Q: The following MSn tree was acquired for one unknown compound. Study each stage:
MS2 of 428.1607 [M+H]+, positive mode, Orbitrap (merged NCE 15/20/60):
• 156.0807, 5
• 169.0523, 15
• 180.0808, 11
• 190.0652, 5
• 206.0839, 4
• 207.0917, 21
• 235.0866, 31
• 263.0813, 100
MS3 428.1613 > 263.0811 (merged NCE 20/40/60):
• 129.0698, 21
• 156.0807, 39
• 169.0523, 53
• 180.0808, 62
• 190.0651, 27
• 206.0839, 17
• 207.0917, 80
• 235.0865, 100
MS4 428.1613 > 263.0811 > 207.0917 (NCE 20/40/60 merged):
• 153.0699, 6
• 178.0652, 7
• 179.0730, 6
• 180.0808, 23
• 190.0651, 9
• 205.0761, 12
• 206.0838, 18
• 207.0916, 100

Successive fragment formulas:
C25H22N3O4+ -(C9H11NO2)-> C16H11N2O2+ -(C2O2)-> C14H11N2+
formula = C25H21N3O4
smiles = O=C(Cn1nc(-c2cccc3ccccc23)ccc1=O)NC(Cc1ccccc1)C(=O)O
